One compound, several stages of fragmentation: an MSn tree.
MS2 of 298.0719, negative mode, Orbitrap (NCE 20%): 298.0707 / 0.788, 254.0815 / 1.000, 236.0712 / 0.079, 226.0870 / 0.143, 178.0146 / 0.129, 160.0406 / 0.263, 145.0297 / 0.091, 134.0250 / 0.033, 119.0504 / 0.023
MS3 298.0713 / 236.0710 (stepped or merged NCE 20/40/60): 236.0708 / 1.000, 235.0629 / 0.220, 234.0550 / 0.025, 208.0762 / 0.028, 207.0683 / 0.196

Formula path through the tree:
C16H12NO5-, minus CH2O3 gives C15H10NO2-
ADDUCT	[M-H]-
FORMULA	C16H13NO5
CLASS	Phenylpropanoids and polyketides > Cinnamic acids and derivatives > Hydroxycinnamic acids and derivatives
NAME	Avenanthramide A
SMILES	O=C(C=Cc1ccc(O)cc1)Nc1ccc(O)cc1C(=O)O
REPORTED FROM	Avena sativa
